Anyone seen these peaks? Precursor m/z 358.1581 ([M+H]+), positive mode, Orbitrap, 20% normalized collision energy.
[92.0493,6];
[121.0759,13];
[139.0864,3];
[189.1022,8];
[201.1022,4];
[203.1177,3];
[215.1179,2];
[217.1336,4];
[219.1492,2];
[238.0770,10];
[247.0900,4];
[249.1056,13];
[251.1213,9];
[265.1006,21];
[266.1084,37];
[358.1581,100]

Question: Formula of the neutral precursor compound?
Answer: C19H23N3O2S
Question: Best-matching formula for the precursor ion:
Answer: C19H24N3O2S+
Question: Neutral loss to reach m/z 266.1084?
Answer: C6H6N
Question: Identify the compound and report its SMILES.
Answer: O=S1(=Nc2ccccc2)CCC2(CC1)CN(c1ccccn1)CCO2
